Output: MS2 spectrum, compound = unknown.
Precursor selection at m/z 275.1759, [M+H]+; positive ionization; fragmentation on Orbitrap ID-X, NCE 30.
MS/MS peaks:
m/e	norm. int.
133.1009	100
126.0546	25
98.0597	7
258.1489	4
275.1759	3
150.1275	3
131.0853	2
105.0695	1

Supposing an [M+H]+ ion, M works out to 275.1759 - 1.0073 = 274.1686 Da.
We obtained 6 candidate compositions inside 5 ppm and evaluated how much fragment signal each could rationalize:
C9H22N8S -0.7 ppm, 4%
C16H22N2O2 +1.8 ppm, 100%
C13H23FN2O3 -2.4 ppm, 27%
C11H23ClN6 +4.9 ppm, 5%
The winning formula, C16H22N2O2, shows a +1.8 ppm deviation and RDBE 7.
Candidate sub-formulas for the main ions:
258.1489 C16H20NO2+, loss of ammonia (H3N)
133.1009 C10H13+, loss of C6H10N2O2
126.0546 C6H8NO2+, loss of C10H15N
98.0597 C5H8NO+, loss of C11H15NO
All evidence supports C16H22N2O2 with the connectivity C1C(=O)NCCC1C(=O)NCCc1c(C)cccc1C.
Because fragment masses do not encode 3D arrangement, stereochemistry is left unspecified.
